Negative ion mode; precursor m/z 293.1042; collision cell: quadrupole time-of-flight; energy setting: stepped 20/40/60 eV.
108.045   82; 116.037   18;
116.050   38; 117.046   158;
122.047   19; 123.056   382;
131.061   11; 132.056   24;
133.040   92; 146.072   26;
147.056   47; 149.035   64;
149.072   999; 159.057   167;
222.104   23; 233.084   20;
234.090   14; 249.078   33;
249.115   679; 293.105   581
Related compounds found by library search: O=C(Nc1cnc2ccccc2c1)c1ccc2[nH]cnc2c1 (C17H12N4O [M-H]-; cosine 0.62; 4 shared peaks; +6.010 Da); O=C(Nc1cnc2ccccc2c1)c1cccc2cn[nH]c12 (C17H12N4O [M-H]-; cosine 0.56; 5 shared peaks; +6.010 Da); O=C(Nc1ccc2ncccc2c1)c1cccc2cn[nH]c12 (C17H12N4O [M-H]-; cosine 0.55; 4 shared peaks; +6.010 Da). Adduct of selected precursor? [M-H]-. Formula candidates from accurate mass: C12H19FO7 (0.0 ppm), C16H14N4O2 (-0.7 ppm), C9H14N10S (-3.0 ppm), C10H19ClN4O4 (+6.8 ppm); 34 CHNOPSFCl formulas within 10 ppm. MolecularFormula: C16H14N4O2. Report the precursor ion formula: C16H13N4O2-. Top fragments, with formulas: 249.115 C15H13N4-; 159.057 C9H7N2O-; 149.072 C8H9N2O-; 123.056 C6H7N2O-; 117.046 C7H5N2-. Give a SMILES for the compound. c12ccc(C)nc1OCCN2C(=O)c1cccc2cn[nH]c12.
